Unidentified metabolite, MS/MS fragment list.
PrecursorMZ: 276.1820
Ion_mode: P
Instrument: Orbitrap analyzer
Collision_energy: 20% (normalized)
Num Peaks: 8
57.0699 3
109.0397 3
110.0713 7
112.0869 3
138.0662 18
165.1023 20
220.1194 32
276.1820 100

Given [M+H]+, one obtains M = 276.1820 - 1.0073 = 275.1747 Da.
A 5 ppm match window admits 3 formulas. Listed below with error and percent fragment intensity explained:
C14H21N5O +0.4 ppm, 100%
C14H29NS2 +2.1 ppm, 41%
C11H22FN5O2 -3.7 ppm, 14%
Note: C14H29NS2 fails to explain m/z 165.1023, but C14H21N5O accounts for it as C9H13N2O+.
Top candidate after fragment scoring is C14H21N5O at +0.4 ppm with RDBE 7.
Consistent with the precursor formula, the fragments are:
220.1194 C10H14N5O+, loss of butene (C4H8)
165.1023 C9H13N2O+, loss of C5H9N3
138.0662 C6H8N3O+, loss of C8H14N2
110.0713 C5H8N3+, loss of C9H14N2O
Observed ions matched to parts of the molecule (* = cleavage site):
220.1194 *n1ncc(C(=O)N(C)c2cnn(C)c2)c1C
165.1023 *C(=O)c1cnn(CC(C)C)c1C
138.0662 *C(=O)N(C)c1cnn(C)c1
110.0713 *N(C)c1cnn(C)c1
Structure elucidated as Cc1c(C(=O)N(C)c2cnn(C)c2)cnn1CC(C)C; its formula is C14H21N5O.
